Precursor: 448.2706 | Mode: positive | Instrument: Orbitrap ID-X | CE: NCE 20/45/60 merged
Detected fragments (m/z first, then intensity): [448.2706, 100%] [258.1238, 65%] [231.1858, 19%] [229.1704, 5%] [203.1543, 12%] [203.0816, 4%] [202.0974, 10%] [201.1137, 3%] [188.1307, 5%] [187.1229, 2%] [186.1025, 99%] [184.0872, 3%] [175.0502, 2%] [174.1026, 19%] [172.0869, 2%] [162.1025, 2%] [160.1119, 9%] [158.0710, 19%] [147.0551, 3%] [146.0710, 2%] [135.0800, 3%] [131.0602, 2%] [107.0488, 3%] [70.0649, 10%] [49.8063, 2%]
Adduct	[M+H]+
Formula	C26H33N5O2
Smiles	CCOC(=O)c1nc(NCCCN2CCN(c3cc(C)ccc3C)CC2)c2ccccc2n1
